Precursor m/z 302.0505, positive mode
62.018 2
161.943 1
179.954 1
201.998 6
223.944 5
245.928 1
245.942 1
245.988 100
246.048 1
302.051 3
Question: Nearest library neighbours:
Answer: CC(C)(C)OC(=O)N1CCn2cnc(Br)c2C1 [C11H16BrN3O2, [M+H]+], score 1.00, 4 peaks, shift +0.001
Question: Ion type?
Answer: [M+H]+
Question: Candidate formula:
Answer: C11H16BrN3O2
Question: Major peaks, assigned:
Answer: 245.988 C7H9BrN3O2+, 201.998 C6H9BrN3+
Question: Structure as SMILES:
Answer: c12ncc(Br)n1CCN(C(=O)OC(C)(C)C)C2
Question: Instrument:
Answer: Orbitrap ID-X
Question: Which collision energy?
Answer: NCE 20
